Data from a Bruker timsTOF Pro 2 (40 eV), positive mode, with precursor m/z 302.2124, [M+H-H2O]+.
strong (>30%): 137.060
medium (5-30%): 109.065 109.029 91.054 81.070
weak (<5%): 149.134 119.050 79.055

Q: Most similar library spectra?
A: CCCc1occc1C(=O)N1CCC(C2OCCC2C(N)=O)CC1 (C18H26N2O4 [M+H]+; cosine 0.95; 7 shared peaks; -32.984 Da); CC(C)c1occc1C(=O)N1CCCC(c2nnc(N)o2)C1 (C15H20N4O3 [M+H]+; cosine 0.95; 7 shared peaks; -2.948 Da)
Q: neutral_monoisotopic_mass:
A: 319.2147
Q: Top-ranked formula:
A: C19H29NO3
Q: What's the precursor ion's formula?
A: C19H28NO2+
Q: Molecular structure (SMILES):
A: CCCc1occc1C(=O)N1CCCC1C1CCCCC1(C)O
